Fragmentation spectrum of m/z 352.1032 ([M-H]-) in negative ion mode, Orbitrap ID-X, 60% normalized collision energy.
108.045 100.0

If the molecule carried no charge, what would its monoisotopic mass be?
353.1100
Which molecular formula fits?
C15H14F3N5O2
Elemental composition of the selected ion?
C15H13F3N5O2-
